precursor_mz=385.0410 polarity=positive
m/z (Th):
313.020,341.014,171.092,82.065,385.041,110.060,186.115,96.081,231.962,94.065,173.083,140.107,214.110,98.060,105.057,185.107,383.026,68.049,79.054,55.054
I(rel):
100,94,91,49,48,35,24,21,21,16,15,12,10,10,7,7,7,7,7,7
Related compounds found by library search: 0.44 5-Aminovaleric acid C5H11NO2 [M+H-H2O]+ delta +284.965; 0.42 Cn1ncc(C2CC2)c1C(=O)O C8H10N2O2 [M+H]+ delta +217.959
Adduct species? [M+H]+
What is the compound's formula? C15H17IN2O2
Exercise: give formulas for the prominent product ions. 341.014 C13H14IN2O+; 313.020 C12H14IN2+; 171.092 C11H11N2+; 110.060 C6H8NO+; 82.065 C5H8N+
2D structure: O=C1C(N2CCOCC2)=CCCN1c1ccc(I)cc1
MS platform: Orbitrap ID-X
Collision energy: NCE 45
